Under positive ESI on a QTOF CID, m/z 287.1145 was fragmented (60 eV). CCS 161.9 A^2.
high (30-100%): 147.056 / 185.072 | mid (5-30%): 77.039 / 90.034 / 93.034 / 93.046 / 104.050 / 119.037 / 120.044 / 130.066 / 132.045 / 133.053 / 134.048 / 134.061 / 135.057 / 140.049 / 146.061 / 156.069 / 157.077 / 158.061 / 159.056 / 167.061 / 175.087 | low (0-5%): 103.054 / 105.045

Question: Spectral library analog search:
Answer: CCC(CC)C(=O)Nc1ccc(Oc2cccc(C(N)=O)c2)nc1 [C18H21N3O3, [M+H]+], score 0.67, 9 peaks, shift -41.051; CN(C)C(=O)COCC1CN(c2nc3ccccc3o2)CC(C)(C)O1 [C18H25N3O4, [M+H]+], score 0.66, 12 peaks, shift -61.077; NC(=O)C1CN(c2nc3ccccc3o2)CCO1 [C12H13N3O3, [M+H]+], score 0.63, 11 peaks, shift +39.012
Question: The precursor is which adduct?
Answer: [M+H]+
Question: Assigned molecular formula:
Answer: C14H14N4O3
Question: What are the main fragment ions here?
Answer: 185.072 C11H9N2O+; 158.061 C10H8NO+; 157.077 C10H9N2+; 156.069 C10H8N2+; 147.056 C8H7N2O+
Question: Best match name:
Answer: (3R,5R)-1-(1,3-benzoxazol-2-yl)-5-(3-methyl-1,2,4-oxadiazol-5-yl)pyrrolidin-3-ol
Question: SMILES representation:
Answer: Cc1noc(C2CC(O)CN2c2nc3ccccc3o2)n1
